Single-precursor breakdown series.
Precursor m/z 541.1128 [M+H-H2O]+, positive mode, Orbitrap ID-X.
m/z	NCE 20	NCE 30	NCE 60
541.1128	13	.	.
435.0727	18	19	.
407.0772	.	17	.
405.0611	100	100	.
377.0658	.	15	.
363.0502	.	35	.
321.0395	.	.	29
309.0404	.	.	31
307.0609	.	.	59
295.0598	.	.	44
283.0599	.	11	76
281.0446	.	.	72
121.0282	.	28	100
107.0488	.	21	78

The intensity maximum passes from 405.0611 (C22H13O8+) at low energy to 121.0282 (C7H5O2+) at high energy.
Formula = C30H22O11
Class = Phenylpropanoids and polyketides / 2-arylbenzofuran flavonoids
Smiles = c12c(O)cc(O)cc1OC1(C2=O)c2c(cc(O)c3c2OC(c2ccc(O)cc2)C(O)C3)OC1(O)c1ccc(O)cc1
